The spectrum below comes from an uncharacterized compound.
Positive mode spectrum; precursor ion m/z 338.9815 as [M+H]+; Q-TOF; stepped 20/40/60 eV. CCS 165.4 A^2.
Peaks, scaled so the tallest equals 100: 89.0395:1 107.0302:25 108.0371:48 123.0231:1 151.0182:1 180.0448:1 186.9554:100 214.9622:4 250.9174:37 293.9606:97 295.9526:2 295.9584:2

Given [M+H]+, one obtains M = 338.9815 - 1.0073 = 337.9742 Da.
Allowing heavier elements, C10H12BrFN2O3S fits at +1.8 ppm (RDBE 5).
Here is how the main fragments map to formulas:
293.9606 C9H10BrFNO2S+, loss of formamide (or NH3 + CO) (CH3NO)
250.9174 C7H5BrFO2S+, loss of C3H8N2O
186.9554 C7H5BrF+, loss of C3H8N2O3S
108.0371 C7H5F+, loss of C3H8BrN2O3S
107.0302 C7H4F+, loss of C3H9BrN2O3S
Each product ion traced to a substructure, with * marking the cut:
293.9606 *C(C)NS(=O)(=O)c1cc(Br)c(F)cc1C
250.9174 *S(=O)(=O)c1cc(Br)c(F)cc1C
186.9554 *c1cc(Br)c(F)cc1C
108.0371 *c1cc(*)c(F)cc1C
Identified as Cc1cc(F)c(Br)cc1S(=O)(=O)NC(C)C(N)=O (molecular formula C10H12BrFN2O3S).
